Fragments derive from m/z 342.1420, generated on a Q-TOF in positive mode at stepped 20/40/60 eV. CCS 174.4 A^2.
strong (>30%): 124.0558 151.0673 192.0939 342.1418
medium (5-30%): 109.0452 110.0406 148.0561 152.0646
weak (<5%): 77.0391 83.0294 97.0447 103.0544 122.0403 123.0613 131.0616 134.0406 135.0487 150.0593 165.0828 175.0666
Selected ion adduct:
[M+H]+
Anyone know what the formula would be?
C19H17F2N3O
Marker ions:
109.0452 = fluorobenzyl
In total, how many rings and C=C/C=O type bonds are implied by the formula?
12
Molecular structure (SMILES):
Cc1cc(NC(=O)CCc2ccc(F)cc2)n(-c2ccc(F)cc2)n1
